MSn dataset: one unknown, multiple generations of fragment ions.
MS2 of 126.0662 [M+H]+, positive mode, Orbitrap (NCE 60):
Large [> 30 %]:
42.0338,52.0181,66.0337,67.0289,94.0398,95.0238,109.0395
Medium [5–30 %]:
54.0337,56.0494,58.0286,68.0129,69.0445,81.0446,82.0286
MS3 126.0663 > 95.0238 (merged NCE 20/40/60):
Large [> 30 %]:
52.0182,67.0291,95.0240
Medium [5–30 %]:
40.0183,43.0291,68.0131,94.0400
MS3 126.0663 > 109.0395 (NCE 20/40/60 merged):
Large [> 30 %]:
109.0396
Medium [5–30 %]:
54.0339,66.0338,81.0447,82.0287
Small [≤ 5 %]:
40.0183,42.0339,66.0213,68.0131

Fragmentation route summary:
C5H8N3O+ -(CH5N)-> C4H3N2O+
C5H8N3O+ -(H3N)-> C5H5N2O+
formula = C5H7N3O
smiles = COc1nccc(N)n1
name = 2-methoxypyrimidin-4-amine
